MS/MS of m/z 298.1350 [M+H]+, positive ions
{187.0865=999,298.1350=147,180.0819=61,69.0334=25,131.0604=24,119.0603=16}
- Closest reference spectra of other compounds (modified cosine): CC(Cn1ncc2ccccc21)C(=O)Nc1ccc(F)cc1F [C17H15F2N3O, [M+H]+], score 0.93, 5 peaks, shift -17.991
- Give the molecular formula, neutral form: C17H16FN3O
- Best-matching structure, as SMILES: CC(Cn1ncc2ccccc21)C(=O)Nc1ccc(F)cc1
- Instrument: Orbitrap ID-X
- CE: 15% (normalized)
